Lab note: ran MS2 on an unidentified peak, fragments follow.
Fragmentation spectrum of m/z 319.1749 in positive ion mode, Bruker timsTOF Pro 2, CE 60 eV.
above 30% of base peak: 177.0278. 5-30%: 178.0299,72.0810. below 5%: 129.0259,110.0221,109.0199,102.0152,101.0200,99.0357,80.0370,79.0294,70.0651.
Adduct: [M+H]+
Fragments: 177.0278 C6H4F3N2O+; 109.0199 C5H2FN2+; 80.0370 C4H4N2+; 72.0810 C4H10N+; 70.0651 C4H8N+
Diagnostic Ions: 70.0651 = pyrrolinium (proline/pyrrolidine immonium)
Formula: C14H21F3N4O
Rdbe: 5
Groups: amide; tertiary amine; pyrrolidine; pyrazole; trifluoromethyl
Smiles: Cn1nc(C(F)(F)F)cc1C(=O)NCC(C)(C)N1CCCC1
